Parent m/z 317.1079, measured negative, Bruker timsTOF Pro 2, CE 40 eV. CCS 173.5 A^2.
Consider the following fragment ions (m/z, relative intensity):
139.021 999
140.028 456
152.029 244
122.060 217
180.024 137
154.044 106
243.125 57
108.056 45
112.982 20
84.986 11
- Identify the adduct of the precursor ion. [M-H]-
- From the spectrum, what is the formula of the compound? C15H18N4O2S
- Molecular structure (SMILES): COc1cccc(CNC(=O)CSc2nnc(C3CC3)[nH]2)c1
- Record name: 2-[(5-cyclopropyl-4H-1,2,4-triazol-3-yl)sulfanyl]-N-[(3-methoxyphenyl)methyl]acetamide
